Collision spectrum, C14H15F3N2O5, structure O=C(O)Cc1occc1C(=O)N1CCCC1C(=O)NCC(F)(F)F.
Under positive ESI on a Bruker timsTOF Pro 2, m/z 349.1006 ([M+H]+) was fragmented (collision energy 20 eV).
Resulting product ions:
m/z: 222.0766 Int.: 100
m/z: 197.0899 Int.: 52
m/z: 250.0716 Int.: 52
m/z: 70.0658 Int.: 49
m/z: 153.0189 Int.: 47
m/z: 125.0238 Int.: 47
m/z: 331.0908 Int.: 14
m/z: 349.1029 Int.: 8
m/z: 303.0957 Int.: 5
m/z: 135.0082 Int.: 4
m/z: 204.0659 Int.: 3
m/z: 232.0617 Int.: 2
m/z: 176.0721 Int.: 2
